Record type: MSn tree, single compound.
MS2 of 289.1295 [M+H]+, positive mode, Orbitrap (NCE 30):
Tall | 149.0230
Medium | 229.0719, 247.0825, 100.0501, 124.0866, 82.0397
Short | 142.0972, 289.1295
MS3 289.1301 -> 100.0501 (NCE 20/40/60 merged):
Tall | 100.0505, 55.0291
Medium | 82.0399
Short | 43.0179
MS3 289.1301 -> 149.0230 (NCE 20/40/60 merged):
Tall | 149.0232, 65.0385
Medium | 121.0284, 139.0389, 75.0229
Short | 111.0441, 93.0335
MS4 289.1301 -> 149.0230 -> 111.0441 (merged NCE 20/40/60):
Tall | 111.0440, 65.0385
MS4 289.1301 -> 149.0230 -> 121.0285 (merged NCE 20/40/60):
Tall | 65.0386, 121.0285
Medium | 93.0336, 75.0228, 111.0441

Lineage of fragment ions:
C14H17N4O3+ -(C6H12N4)-> C8H5O3+ -(CO)-> C7H5O2+
formula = C14H16N4O3
smiles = CC(C)n1ncnc1CNC(=O)c1cccc(C(=O)O)c1
